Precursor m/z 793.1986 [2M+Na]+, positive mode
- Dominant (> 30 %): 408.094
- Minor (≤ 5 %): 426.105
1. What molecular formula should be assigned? C20H14F3N3O2
2. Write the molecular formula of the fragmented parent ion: C40H28F6N6NaO4+
3. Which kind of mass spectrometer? Bruker timsTOF Pro 2
4. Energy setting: 20 eV
5. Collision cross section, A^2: 280.9
